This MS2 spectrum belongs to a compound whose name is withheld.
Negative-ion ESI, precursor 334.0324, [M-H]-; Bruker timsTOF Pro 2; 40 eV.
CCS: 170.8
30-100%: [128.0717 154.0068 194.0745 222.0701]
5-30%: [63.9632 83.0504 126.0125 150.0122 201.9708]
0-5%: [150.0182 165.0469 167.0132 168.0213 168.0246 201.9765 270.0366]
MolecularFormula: C13H15ClFNO4S
Give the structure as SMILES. C1(C(=O)O)CCCN(S(=O)(=O)Cc2c(F)cccc2Cl)C1
